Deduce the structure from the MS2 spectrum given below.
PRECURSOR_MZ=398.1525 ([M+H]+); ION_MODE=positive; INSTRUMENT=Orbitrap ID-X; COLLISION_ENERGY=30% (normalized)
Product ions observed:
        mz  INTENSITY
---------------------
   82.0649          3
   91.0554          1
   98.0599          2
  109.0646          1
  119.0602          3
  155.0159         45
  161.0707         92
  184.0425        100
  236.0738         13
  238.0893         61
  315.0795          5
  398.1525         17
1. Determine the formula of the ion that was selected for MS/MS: C21H24N3O3S+
2. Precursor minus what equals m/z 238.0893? C9H8N2O
3. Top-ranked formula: C21H23N3O3S
4. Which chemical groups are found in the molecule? sulfonamide; benzene ring; piperidine; pyrimidine
5. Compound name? 6-METHYL-3-[1-(4-METHYLBENZENESULFONYL)PIPERIDIN-4-YL]-3,4-DIHYDROQUINAZOLIN-4-ONE
6. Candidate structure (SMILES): Cc1ccc(S(=O)(=O)N2CCC(n3cnc4ccc(C)cc4c3=O)CC2)cc1
